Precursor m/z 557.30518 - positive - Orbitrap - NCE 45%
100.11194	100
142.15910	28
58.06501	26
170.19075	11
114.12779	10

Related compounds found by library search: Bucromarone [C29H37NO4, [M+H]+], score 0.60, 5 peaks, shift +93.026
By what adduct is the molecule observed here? [M+H]+
Formula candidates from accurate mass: C24H47ClF5N2O2P (-0.9 ppm), C29H38F2N6O3 (+1.0 ppm), C27H51F2O3PS2 (-1.1 ppm), C31H44N2O5S (+1.5 ppm); 137 CHNOPSFCl formulas within 5 ppm
Give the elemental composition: C31H44N2O5S
Assign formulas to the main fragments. 170.19075 C11H24N+; 142.15910 C9H20N+; 114.12779 C7H16N+; 100.11194 C6H14N+
Give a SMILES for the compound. O=S(C)(=O)Nc1ccc2oc(CCCC)c(C(=O)c3ccc(OCCCN(CCCC)CCCC)cc3)c2c1
Record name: Dronedarone
